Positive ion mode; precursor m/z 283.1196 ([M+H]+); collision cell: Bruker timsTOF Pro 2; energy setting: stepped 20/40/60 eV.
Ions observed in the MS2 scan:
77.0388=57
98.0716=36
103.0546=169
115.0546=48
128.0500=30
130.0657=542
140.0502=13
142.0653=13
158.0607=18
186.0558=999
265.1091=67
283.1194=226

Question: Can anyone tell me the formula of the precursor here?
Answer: C15H15N4O2+
Question: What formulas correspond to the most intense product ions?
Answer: 265.1091 C15H13N4O+; 186.0558 C11H8NO2+; 130.0657 C9H8N+; 98.0716 C4H8N3+; 77.0388 C6H5+
Question: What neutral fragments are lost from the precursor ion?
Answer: H2O (water) to 265.1091
Question: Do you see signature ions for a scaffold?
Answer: 77.0388 = phenyl
Question: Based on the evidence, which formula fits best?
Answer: C15H14N4O2
Question: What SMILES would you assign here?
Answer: Cc1c(C(=O)Nc2cnn(C)c2)c(O)nc2ccccc12
